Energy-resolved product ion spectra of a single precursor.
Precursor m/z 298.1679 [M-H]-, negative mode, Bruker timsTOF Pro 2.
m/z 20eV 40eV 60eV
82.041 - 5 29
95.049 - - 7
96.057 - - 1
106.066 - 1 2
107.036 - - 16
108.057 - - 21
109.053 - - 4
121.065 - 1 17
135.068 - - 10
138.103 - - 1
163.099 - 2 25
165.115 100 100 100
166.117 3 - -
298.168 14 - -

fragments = 165.115 C8H13N4-; 163.099 C8H11N4-; 108.057 C5H6N3-; 107.036 C4H3N4-; 82.041 C3H4N3-
formula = C16H21N5O
smiles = Cc1nc(C2CCCCN2C(=O)c2cc[nH]c2C2CC2)n[nH]1
